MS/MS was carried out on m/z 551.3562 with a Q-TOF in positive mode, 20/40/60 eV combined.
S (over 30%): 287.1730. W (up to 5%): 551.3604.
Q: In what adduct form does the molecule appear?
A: [2M+Na]+
Q: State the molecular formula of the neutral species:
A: C15H24N2O2
Q: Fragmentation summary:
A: 287.1730 C15H24N2NaO2+
